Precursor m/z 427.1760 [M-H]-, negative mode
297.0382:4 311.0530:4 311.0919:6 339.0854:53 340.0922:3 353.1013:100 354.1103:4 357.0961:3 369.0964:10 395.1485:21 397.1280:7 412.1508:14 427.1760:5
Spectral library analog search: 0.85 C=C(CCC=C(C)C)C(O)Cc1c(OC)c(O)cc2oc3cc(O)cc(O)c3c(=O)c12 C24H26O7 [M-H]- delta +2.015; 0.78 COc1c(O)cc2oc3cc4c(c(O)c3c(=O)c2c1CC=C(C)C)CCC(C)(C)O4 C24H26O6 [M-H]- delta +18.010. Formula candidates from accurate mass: C24H28O7 (-0.5 ppm), C21H28F3N2O2P (-1.8 ppm), C21H20N10O (+2.6 ppm), C19H31F3O5S (-2.7 ppm), C14H29ClF4N4O4 (+4.5 ppm); 76 CHNOPSFCl formulas within 5 ppm. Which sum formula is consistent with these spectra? C24H28O7. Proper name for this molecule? Garcinone d. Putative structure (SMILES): COc1c(O)cc2oc3cc(O)c(CC=C(C)C)c(O)c3c(=O)c2c1CCC(C)(C)O. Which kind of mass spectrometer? Orbitrap ID-X. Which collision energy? NCE 45.
